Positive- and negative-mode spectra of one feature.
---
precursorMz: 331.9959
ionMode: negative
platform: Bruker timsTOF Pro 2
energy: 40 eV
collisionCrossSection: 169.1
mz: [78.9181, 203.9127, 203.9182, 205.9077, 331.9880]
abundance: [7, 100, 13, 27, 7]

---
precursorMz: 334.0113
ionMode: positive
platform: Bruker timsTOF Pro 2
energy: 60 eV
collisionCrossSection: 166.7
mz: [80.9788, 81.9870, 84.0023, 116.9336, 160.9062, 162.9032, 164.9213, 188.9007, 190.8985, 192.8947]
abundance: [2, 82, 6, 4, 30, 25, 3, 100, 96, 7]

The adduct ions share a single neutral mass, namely 333.0032 from 331.9959 as [M-H]-, 333.0040 from 334.0113 as [M+H]+.
{"formula": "C12H16BrNO3S", "fragments": "from the [M-H]- precursor, 203.9127 C5H3BrNOS-, 78.9181 Br-", "name": "2-{[(5-bromothiophen-3-yl)formamido]methyl}-2-ethylbutanoic acid", "smiles": "CCC(CC)(CNC(=O)c1csc(Br)c1)C(=O)O"}
